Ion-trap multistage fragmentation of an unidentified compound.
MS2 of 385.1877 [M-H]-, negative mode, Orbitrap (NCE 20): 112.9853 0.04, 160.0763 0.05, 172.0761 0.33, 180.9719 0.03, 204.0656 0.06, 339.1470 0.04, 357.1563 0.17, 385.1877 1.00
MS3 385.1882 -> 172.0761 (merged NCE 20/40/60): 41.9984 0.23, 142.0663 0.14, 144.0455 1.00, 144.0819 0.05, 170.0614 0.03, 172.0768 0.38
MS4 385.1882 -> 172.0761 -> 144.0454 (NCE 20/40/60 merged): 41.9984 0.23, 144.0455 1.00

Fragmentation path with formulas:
C20H25N4O4- -(C9H15N3O3)-> C11H10NO- -(C2H4)-> C9H6NO-
Molecular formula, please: C20H26N4O4. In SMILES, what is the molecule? CCOc1ccccc1C(=O)N1CCCC1C(=O)Nc1cnn(CCOC)c1.
